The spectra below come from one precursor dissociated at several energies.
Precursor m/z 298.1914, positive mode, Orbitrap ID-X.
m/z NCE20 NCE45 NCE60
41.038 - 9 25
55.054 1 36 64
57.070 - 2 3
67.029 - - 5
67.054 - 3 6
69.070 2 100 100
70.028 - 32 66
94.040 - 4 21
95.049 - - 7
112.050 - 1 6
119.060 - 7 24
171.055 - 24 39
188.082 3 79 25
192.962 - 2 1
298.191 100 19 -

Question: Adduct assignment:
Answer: [M+NH4]+
Question: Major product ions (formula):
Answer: 119.060 C7H7N2+; 70.028 C3H4NO+; 55.054 C4H7+; 41.038 C3H5+
Question: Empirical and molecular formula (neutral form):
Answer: C18H20N2O
Question: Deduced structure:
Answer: NC(C(=O)N1CCCc2ccccc2C1)c1ccccc1
